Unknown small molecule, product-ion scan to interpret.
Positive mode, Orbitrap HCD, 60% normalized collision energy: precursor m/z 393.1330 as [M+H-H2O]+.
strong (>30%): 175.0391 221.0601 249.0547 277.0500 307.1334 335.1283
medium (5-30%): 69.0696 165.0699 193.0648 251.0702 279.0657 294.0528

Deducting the [M+H-H2O]+ adduct from the precursor gives 393.1330 + 17.0033 = 410.1363 Da.
Tolerance 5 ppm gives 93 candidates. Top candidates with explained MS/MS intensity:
C13H20F2N6O7 +0.3 ppm, 96%
C12H26F3N4O4PS -0.4 ppm, 100%
C23H22O7 -0.6 ppm, 100%
C12H27FN2O10S -1.8 ppm, 92%
Equal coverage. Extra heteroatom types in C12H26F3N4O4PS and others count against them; C23H22O7 stands (-0.6 ppm, RDBE 13).
Product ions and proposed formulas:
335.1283 C21H19O4+, loss of C2H2O2
307.1334 C20H19O3+, loss of C3H2O3
279.0657 C17H11O4+, loss of C6H10O2
277.0500 C17H9O4+, loss of C6H12O2
249.0547 C16H9O3+, loss of C7H12O3
221.0601 C15H9O2+, loss of C8H12O4
175.0391 C10H7O3+, loss of C13H14O3
Thus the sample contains Usararotenoid C (C23H22O7), drawn as COc1ccc2c(c1CC=C(C)C)OC1COc3cc4c(cc3C1(O)C2=O)OCO4.
